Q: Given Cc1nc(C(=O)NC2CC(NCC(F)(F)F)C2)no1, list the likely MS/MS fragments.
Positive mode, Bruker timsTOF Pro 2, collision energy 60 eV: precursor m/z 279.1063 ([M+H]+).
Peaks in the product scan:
(68.0502 7) [C4H6N+]
(80.0501 11)
(83.0109 100) [C2H2F3+]
(92.0312 3) [C3H4F2N+]
(110.0215 67) [C3H3F3N+]
CCS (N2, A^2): 158.3
